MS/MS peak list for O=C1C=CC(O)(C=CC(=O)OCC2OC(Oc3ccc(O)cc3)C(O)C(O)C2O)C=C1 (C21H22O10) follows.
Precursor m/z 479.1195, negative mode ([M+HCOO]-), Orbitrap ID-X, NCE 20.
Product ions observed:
|mz|INTENSITY (%)|
|:-:|:-:|
|68.998|3|
|87.009|6|
|109.029|21|
|111.009|6|
|151.040|10|
|161.024|27|
|179.035|69|
|213.040|3|
|221.045|3|
|251.055|3|
|323.075|66|
|433.111|100|
